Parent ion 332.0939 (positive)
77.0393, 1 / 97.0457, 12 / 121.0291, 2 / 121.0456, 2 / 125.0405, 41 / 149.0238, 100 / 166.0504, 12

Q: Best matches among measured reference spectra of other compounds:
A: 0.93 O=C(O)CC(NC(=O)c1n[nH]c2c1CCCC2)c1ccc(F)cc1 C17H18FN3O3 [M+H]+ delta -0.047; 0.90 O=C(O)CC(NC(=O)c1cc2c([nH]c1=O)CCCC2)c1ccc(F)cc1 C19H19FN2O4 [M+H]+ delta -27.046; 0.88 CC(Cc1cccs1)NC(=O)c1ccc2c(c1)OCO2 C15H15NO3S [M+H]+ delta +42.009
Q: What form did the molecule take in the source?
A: [M+H]+
Q: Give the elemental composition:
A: C17H14FNO5
Q: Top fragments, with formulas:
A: 166.0504 C8H8NO3+, 149.0238 C8H5O3+, 97.0457 C6H6F+
Q: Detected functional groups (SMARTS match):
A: carboxylic acid; amide; benzene ring; aryl fluoride
Q: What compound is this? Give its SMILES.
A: O=C(O)CC(NC(=O)c1cccc2c1OCO2)c1ccc(F)cc1
Q: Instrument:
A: Bruker timsTOF Pro 2
Q: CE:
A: 40 eV
Q: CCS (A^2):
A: 172.0
